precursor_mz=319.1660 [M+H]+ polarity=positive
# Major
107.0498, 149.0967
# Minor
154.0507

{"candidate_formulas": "C17H22N2O4 (+2.4 ppm), C15H27FN2S2 (-3.9 ppm), C11H24F2N2O6 (-4.8 ppm), C15H19FN6O (-5.4 ppm); 33 CHNOPSFCl formulas within 10 ppm", "formula": "C17H22N2O4", "smiles": "c1(OCCC)ccc(CNC(=O)CCN2C(=O)CCC2=O)cc1", "name": "3-(2,5-dioxopyrrolidin-1-yl)-N-[(4-propoxyphenyl)methyl]propanamide", "instrument": "Bruker timsTOF Pro 2", "collision_energy": "20 eV", "ccs": "253.3"}
